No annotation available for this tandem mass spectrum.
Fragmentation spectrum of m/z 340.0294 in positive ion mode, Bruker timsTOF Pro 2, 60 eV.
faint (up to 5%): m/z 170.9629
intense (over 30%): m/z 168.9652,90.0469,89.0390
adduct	[M+H]+
neutral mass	339.0219
precursor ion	C13H15BrN3O3+
fragments	168.9652 C7H6Br+; 90.0469 C7H6+; 89.0390 C7H5+
formula	C13H14BrN3O3
rdbe	8
groups	carboxylic acid; tertiary amine; benzene ring; aryl bromide
smiles	Cc1nonc1CN(CC(=O)O)Cc1cccc(Br)c1
